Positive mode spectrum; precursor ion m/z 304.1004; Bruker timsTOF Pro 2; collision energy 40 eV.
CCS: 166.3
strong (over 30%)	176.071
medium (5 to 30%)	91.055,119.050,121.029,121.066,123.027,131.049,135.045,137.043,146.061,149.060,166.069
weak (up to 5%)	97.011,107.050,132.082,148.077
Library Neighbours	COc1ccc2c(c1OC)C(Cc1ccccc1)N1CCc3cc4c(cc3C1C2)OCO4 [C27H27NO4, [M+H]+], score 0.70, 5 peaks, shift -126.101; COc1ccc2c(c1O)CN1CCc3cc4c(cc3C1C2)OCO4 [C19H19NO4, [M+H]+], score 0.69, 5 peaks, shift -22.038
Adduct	[M+H]+
Formula	C16H17NO3S
Fragments	176.071 C10H10NO2+; 166.069 C9H12NS+; 149.060 C9H9O2+; 137.043 C8H9S+; 123.027 C7H7S+; 121.066 C8H9O+; 119.050 C8H7O+; 91.055 C7H7+
Smiles	O=C(O)c1ccccc1OCCN1CCc2sccc2C1
Name	2-(2-{4H,5H,6H,7H-thieno[3,2-c]pyridin-5-yl}ethoxy)benzoic acid
